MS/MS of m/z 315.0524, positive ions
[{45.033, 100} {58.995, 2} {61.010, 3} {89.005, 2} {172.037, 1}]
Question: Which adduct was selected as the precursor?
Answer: [M+H]+
Question: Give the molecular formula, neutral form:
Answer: C12H9F3N4OS
Question: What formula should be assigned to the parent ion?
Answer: C12H10F3N4OS+
Question: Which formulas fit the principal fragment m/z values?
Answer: 45.033 C2H5O+
Question: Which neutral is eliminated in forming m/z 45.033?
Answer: C10H5F3N4S
Question: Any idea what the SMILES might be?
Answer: COCc1nn2c(-c3ccc(C(F)(F)F)cc3)nnc2s1
Question: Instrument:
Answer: Orbitrap ID-X
Question: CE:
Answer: NCE 60%
